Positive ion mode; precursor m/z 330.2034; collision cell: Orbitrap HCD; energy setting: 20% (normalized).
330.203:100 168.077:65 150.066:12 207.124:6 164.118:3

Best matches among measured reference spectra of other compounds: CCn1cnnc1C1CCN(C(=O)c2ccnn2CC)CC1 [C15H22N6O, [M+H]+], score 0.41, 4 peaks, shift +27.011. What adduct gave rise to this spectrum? [M+H]+. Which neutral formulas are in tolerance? C12H28FN3O6 (-0.3 ppm), C16H23N7O (-0.9 ppm), C21H25F2N (+1.9 ppm), C11H23F4N7 (+3.1 ppm), C15H27N3O5 (+3.2 ppm); 9 CHNOPSFCl formulas within 5 ppm. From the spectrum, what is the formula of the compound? C16H23N7O. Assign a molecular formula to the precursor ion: C16H24N7O+. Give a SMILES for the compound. CCn1cnnc1C1CCCN(C(=O)c2cnc(N(C)C)cn2)C1. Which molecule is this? 5-[3-(4-ethyl-4H-1,2,4-triazol-3-yl)piperidine-1-carbonyl]-N,N-dimethylpyrazin-2-amine.
